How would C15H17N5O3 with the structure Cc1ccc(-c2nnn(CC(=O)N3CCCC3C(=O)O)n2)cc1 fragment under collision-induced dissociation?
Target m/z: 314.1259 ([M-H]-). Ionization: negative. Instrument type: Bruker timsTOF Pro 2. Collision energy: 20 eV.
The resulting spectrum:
dominant (over 30%): 159.067 [C8H7N4-]
intermediate (5 to 30%): 131.062,314.126 [C15H16N5O3-]
minor (up to 5%): 114.057 [C5H8NO2-],199.062 [C10H7N4O-]
Collision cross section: 184.9
